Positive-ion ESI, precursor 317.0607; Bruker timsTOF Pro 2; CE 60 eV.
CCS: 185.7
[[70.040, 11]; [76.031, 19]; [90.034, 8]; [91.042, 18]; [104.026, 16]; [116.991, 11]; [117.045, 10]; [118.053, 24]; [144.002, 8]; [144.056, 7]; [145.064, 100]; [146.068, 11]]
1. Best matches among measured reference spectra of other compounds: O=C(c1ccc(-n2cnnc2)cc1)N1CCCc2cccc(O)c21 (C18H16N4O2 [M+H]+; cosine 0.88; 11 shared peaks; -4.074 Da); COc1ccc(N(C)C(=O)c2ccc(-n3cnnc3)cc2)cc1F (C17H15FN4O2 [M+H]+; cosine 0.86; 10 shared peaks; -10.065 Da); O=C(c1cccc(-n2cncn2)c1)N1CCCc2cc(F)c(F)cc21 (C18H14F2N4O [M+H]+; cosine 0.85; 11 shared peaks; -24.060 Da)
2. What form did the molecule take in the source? [M+H]+
3. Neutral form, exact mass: 316.0527
4. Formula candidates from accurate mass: C15H10ClFN4O (+2.2 ppm), C12H13F5O2S (-7.0 ppm), C10H13ClN6O2S (+7.9 ppm), C10H12F4N2O3S (+9.3 ppm); 80 CHNOPSFCl formulas within 10 ppm
5. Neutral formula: C15H10ClFN4O
6. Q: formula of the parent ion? C15H11ClFN4O+
7. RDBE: 12
8. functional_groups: amide; benzene ring; aryl fluoride; aryl chloride
9. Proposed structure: O=C(Nc1ccc(Cl)cc1F)c1ccc(-n2cncn2)cc1
10. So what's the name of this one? N-(4-chloro-2-fluorophenyl)-4-(1H-1,2,4-triazol-1-yl)benzamide
